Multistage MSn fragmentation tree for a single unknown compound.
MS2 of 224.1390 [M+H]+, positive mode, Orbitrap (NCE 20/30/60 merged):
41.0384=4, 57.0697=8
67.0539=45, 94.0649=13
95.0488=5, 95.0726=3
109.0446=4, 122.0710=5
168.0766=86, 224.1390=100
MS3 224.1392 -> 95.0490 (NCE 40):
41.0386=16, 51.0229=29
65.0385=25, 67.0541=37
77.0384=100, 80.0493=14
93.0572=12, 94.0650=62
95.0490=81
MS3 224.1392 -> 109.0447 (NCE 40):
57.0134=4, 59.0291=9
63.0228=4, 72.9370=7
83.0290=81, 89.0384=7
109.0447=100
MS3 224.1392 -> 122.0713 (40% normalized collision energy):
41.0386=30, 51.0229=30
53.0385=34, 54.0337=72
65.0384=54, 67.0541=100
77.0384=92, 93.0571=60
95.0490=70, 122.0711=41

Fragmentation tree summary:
C11H18N3O2+ -(C5H10O2)-> C6H8N3+
formula: C11H17N3O2
smiles: CC(C)Cn1nnc2c1CC(C(=O)O)CC2
